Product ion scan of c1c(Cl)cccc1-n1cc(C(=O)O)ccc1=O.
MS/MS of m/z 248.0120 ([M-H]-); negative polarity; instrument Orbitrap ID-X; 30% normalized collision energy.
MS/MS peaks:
212.0346 6 C12H6NO3-
204.0214 26 C11H7ClNO-
203.0135 2 C11H6ClNO-
176.0265 70 C10H7ClN-
168.0448 100 C11H6NO-
140.0500 13 C10H6N-
